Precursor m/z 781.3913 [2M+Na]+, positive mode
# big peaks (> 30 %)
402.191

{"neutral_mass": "379.2008", "formula": "C21H25N5O2", "fragments": "402.191 C21H25N5NaO2+", "instrument": "Bruker timsTOF Pro 2", "collision_energy": "20/40/60 eV combined", "ccs": "293.7"}
